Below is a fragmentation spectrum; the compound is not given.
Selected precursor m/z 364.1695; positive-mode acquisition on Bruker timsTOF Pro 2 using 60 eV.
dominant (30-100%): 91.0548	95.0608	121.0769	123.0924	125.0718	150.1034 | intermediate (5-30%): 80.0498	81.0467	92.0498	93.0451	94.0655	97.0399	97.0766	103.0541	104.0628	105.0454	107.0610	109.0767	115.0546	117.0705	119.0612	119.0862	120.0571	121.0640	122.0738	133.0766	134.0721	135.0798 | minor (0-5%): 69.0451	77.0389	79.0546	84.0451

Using [M+H]+, the arithmetic 364.1695 - 1.0073 gives 363.1622 Da for M.
At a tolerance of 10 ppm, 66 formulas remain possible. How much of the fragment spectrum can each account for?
C16H19F2N7O +0.9 ppm, 100%
C18H25N3O3S +1.5 ppm, 100%
C13H20F3N7O2 -2.3 ppm, 100%
C14H24F2N5O2P -3.7 ppm, 100%
Peak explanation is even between C18H25N3O3S and C16H19F2N7O. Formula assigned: C18H25N3O3S (+1.5 ppm, RDBE 8).
With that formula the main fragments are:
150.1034 C8H12N3+, loss of C10H14O3S
125.0718 C6H9N2O+, loss of C12H17NO2S
123.0924 C7H11N2+, loss of C11H15NO3S
121.0769 C7H9N2+, loss of C11H17NO3S
109.0767 C6H9N2+, loss of C12H17NO3S
95.0608 C5H7N2+, loss of C13H19NO3S
91.0548 C7H7+, loss of C11H19N3O3S; benzyl/tropylium
Likely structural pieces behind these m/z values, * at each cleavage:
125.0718 *OC(*)c1cnn(CC)c1
123.0924 *CC(*)c1cnn(CC)c1
121.0769 *CC(*)c1cnn(CC)c1
109.0767 *C(*)c1cnn(CC)c1
Everything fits CCn1cc(C2CN(S(=O)(=O)c3cccc(C(C)C)c3)CCO2)cn1, a C18H25N3O3S molecule.
